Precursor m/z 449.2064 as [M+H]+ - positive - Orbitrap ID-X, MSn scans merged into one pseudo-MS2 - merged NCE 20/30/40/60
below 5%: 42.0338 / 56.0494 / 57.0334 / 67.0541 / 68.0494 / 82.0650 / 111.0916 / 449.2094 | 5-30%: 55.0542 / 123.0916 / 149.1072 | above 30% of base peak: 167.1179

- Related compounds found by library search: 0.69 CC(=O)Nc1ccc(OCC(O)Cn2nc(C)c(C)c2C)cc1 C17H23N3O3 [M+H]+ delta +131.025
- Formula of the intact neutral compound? C26H28N2O5
- Precursor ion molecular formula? C26H29N2O5+
- Peak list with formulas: 167.1179 C9H15N2O+; 149.1072 C9H13N2+; 123.0916 C7H11N2+
- Putative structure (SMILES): Cc1cc(C)cc(Oc2coc3cc(OCC(O)Cn4nc(C)c(C)c4C)ccc3c2=O)c1
